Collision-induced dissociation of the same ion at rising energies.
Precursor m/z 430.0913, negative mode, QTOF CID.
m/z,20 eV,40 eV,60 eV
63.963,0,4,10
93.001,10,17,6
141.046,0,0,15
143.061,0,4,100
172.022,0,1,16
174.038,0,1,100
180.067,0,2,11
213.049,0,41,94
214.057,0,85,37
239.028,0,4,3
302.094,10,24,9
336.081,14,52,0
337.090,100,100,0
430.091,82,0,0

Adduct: [M-H]-
Fragments: 336.081 C18H14N3O2S-; 213.049 C12H9N2S-; 93.001 C2H5O2S-
Formula: C20H21N3O4S2
Smiles: CCS(=O)(=O)N1CCc2cc(-c3csc(CC(=O)NCc4ccco4)n3)ccc21
